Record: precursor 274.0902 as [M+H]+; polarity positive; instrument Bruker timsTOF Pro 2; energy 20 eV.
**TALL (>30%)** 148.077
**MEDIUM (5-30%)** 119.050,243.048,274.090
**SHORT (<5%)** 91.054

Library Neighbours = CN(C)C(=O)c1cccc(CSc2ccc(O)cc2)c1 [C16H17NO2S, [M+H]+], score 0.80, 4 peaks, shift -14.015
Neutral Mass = 273.0823
Formula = C15H15NO2S
Fragments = 243.048 C14H11O2S+; 148.077 C9H10NO+; 119.050 C8H7O+
Neutral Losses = CH5N (methylamine) to 243.048
Smiles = CNC(=O)c1cccc(CSc2ccccc2O)c1
Name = 3-{[(2-hydroxyphenyl)sulfanyl]methyl}-N-methylbenzamide
